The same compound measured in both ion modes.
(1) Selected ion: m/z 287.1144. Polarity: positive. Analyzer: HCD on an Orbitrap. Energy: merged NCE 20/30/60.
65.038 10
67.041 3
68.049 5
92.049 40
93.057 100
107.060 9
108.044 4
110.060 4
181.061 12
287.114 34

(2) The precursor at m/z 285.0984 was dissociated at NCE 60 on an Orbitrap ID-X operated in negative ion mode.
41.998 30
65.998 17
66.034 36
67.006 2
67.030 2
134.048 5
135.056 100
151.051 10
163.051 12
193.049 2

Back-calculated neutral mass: 286.1071 from 287.1144 as [M+H]+; 286.1057 from 285.0984 as [M-H]-.
Molecular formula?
C14H14N4O3
Q: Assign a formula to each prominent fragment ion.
from the [M+H]+ precursor, 110.060 C6H8NO+; 108.044 C6H6NO+; 107.060 C6H7N2+; 93.057 C6H7N+; 92.049 C6H6N+
Which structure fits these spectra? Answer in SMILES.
O=C(NOCc1cccnc1)c1cc(=O)[nH]c(C2CC2)n1
